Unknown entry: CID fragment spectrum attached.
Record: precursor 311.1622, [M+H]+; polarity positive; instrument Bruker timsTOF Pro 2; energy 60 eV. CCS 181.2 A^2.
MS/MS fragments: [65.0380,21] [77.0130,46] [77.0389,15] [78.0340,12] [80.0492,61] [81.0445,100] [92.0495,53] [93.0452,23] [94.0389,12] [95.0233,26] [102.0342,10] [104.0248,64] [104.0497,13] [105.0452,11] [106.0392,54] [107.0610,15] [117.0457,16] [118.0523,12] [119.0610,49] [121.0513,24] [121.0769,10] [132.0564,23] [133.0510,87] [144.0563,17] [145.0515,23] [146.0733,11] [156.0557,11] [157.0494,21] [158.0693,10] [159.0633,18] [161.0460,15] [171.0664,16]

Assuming [M+H]+, subtracting the adduct gives 311.1622 - 1.0073 = 310.1549 Da for the neutral.
Neutral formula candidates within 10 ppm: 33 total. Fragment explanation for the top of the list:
C13H19FN6O2 -1.4 ppm, 95%
C16H18N6O +2.3 ppm, 97%
C14H23N4O2P -3.0 ppm, 92%
The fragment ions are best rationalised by C16H18N6O (delta +2.3 ppm, RDBE 11).
Consistent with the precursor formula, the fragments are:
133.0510 C6H5N4+, loss of C10H14N2O
121.0513 C5H5N4+, loss of C11H14N2O
119.0610 C7H7N2+, loss of C9H12N4O
106.0392 C5H4N3+, loss of C11H15N3O
104.0248 C5H2N3+, loss of C11H17N3O
95.0233 C4H3N2O+, loss of C12H16N4
92.0495 C6H6N+, loss of C10H13N5O
81.0445 C4H5N2+, loss of C12H14N4O
77.0130 C4HN2+, loss of C12H18N4O
Rough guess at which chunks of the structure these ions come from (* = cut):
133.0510 *C(*)Nc1cnc(C#N)cn1
121.0513 *Nc1cnc(C#N)cn1
119.0610 *c1cnn(CC2CC2)c1
106.0392 *c1cnc(C#N)cn1
Note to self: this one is C1COC(c2cnn(CC3CC3)c2)C1Nc1cnc(C#N)cn1, C16H18N6O.
